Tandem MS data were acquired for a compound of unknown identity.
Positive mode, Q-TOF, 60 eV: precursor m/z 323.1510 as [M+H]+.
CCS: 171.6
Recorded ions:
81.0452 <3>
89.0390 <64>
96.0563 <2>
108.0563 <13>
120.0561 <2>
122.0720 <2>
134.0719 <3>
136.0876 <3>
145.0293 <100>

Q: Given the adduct [M+H]+, what is the neutral mass? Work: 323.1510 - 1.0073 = 322.1437 Da.
Exam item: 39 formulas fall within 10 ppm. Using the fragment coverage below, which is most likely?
C11H18N10S +0.2 ppm, 100%
C13H21F3N4S -0.6 ppm, 100%
C15H19FN4O3 -1.2 ppm, 100%
C18H18N4O2 +2.3 ppm, 100%
C13H19ClN8 +5.0 ppm, 100%
Both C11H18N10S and C18H18N4O2 rationalize the MS/MS pattern to the same extent, and the correct formula is C18H18N4O2 (+2.3 ppm, RDBE 12).
Peak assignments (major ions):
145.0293 C9H5O2+, loss of C9H14N4
136.0876 C7H10N3+, loss of C11H9NO2
108.0563 C5H6N3+, loss of C13H13NO2
89.0390 C7H5+, loss of C11H14N4O2
81.0452 C4H5N2+, loss of C14H14N2O2
Pieces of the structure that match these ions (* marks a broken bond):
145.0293 *C(=O)c1cc2ccccc2o1
81.0452 *c1cccnn1
Our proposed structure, O=C(c1cc2ccccc2o1)N1CCCN(c2cccnn2)CC1, matches the formula C18H18N4O2.
